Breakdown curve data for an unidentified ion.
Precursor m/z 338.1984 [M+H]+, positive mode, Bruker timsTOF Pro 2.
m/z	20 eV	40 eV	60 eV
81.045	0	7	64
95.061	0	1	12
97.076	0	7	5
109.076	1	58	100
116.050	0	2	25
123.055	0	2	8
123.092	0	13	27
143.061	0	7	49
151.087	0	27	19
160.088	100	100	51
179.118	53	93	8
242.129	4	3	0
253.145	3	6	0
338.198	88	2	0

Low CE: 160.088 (C9H10N3+) most intense. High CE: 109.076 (C6H9N2+) most intense.
fragments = 179.118 C10H15N2O+, 160.088 C9H10N3+, 151.087 C8H11N2O+, 143.061 C9H7N2+, 123.092 C7H11N2+, 116.050 C8H6N+, 109.076 C6H9N2+, 95.061 C5H7N2+
formula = C19H23N5O
smiles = CCn1cc(C2OCCCC2Nc2ncnc3c(C)cccc23)cn1
